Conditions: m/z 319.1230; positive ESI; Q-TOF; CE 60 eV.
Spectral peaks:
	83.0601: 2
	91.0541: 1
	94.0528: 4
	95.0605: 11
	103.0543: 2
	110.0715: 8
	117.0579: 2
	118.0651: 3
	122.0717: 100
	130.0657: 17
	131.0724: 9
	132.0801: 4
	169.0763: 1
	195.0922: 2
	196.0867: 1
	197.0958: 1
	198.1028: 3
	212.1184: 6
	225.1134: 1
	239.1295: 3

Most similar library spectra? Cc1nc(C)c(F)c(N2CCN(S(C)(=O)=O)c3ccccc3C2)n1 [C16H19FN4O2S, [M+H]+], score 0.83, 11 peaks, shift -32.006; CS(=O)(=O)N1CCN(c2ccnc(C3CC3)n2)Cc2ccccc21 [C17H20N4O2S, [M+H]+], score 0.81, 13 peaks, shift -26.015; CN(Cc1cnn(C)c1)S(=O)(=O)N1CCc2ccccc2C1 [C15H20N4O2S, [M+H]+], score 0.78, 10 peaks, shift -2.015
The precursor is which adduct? [M+H]+
Neutral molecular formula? C15H18N4O2S
Formula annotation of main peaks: 131.0724 C9H9N+, 130.0657 C9H8N+, 122.0717 C6H8N3+, 110.0715 C5H8N3+, 95.0605 C5H7N2+
Candidate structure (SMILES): Cc1cc(N2CCN(S(C)(=O)=O)c3ccccc3C2)ncn1
